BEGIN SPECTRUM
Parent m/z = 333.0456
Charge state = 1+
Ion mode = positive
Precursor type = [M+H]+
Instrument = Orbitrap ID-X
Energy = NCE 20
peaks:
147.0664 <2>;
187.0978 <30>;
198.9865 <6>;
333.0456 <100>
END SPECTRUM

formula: C13H13BrN6
smiles: Brc1cnn(CC2CN(c3nccn4nccc34)C2)c1
